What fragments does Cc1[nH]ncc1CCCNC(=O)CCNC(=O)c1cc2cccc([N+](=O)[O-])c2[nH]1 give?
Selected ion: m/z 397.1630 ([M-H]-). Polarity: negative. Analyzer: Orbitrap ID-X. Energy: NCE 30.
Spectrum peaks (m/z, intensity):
+++ (> 30 %) at m/z 204.0406	161.0350.
++ (5–30 %) at m/z 397.1628	41.9981.
